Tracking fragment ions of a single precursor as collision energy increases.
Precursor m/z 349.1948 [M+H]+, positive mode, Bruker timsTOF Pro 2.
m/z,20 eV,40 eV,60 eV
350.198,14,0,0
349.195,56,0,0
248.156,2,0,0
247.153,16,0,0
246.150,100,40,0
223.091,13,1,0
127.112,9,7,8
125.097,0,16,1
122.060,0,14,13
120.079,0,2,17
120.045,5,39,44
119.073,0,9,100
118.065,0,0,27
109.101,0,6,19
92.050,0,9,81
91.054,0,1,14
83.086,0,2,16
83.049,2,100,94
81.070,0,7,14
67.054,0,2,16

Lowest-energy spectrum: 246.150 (C15H20NO2+) on top. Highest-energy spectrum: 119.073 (C8H9N+) on top.
{"formula": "C19H28N2O2S", "smiles": "CC(CC1CCOCC1)Nc1cccc(C(=O)N2CCSCC2)c1"}
